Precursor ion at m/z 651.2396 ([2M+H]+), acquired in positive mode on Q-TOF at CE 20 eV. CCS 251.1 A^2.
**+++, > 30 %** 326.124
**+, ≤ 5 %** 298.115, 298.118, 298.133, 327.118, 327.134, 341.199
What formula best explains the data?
C16H15N5O3
Major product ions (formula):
326.124 C16H16N5O3+
What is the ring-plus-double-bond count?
12
Structure, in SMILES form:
COc1cc(OC)cc(C(=O)Nc2cccc(-c3nnn[nH]3)c2)c1
Compound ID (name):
3,5-dimethoxy-N-[3-(1H-1,2,3,4-tetrazol-5-yl)phenyl]benzamide
